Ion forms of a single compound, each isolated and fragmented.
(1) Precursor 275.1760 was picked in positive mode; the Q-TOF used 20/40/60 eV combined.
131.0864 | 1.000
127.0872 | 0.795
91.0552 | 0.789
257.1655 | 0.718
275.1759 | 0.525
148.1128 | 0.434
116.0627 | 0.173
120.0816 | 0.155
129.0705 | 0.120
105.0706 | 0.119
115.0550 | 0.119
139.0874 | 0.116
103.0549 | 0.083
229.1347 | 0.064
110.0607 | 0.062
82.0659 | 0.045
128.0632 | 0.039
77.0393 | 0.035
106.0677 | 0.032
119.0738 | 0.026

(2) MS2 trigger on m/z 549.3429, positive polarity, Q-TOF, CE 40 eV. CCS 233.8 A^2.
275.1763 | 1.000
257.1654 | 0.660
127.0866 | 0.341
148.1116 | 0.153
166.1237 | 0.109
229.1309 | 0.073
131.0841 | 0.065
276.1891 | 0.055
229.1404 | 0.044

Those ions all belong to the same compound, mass 274.1687 from 275.1760 as [M+H]+; 274.1678 from 549.3429 as [2M+H]+.
FORMULA: C16H22N2O2
FRAGMENTS: from the [2M+H]+ precursor, 275.1763 C16H23N2O2+, 257.1654 C16H21N2O+, 166.1237 C10H16NO+, 148.1116 C10H14N+, 127.0866 C6H11N2O+
SMILES: CC(C)(C#N)CC(=O)NCC(CCO)c1ccccc1
